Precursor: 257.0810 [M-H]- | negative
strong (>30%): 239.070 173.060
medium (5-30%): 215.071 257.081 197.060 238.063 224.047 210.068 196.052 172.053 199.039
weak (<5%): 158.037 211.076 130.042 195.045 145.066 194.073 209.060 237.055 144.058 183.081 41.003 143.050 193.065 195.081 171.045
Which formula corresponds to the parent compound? C15H14O4. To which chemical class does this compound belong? Naphthalenes / Naphthols and derivatives. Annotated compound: Beijinchrome D. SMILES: CC(=O)c1c(O)cc2cccc3c2c1CC(C)(O)O3. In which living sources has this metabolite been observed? Nocardia beijingensis. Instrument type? Orbitrap ID-X, MSn scans merged into one pseudo-MS2. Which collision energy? merged NCE 20/30/40/60.
